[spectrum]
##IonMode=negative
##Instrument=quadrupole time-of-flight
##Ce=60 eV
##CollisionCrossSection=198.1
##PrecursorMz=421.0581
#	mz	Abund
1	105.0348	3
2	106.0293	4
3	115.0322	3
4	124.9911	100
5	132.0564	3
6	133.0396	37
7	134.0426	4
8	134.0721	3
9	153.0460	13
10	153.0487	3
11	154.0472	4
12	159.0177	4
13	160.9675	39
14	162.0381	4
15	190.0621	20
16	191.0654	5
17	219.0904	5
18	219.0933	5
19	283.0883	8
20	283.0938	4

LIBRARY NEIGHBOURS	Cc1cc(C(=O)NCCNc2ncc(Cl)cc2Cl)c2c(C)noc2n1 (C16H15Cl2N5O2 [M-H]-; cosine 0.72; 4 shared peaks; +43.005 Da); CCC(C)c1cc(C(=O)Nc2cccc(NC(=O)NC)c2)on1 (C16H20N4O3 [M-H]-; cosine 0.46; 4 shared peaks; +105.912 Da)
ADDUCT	[M-H]-
CANDIDATE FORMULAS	C15H26Cl2FO4PS (+0.8 ppm), C16H20Cl2N2O7 (+1.5 ppm), C17H16Cl2N6O3 (-1.7 ppm), C14H21F3O7S2 (-6.4 ppm), C16H10F4N8S (-7.5 ppm); 302 CHNOPSFCl formulas within 10 ppm
FORMULA	C17H16Cl2N6O3
PRECURSOR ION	C17H15Cl2N6O3-
FRAGMENTS	190.0621 C9H8N3O2-; 160.9675 C5H3Cl2N2-; 124.9911 C5H2ClN2-
SMILES	Clc1cc(Cl)cnc1NCCNC(=O)c1ccc2c(=O)n(C)c(=O)n(C)c2n1
